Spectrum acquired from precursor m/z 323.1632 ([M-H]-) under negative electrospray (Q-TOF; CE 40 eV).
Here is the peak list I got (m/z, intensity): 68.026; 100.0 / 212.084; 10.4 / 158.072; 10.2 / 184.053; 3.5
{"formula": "C17H20N6O", "smiles": "CC(C)n1nc(-c2ccccc2)cc1NC(=O)CCn1cncn1"}
